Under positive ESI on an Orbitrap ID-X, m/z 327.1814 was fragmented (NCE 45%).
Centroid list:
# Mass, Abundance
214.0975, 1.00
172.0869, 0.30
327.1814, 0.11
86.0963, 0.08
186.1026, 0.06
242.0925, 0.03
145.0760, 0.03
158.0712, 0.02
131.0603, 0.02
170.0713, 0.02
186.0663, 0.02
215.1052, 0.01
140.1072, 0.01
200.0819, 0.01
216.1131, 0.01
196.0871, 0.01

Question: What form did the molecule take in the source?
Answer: [M+H]+
Question: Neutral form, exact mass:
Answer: 326.1743
Question: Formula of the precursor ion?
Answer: C18H23N4O2+
Question: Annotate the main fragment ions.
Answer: 242.0925 C13H12N3O2+, 214.0975 C12H12N3O+, 186.1026 C11H12N3+, 172.0869 C10H10N3+, 86.0963 C5H12N+
Question: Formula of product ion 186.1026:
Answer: C11H12N3+
Question: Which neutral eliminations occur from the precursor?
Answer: C5H11N (piperidine) to 242.0925
Question: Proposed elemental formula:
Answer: C18H22N4O2
Question: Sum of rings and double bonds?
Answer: 10
Question: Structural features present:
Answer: amide; benzene ring; piperidine; morpholine
Question: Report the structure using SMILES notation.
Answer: O=C(C1CN(c2cnc3ccccc3n2)CCO1)N1CCCCC1
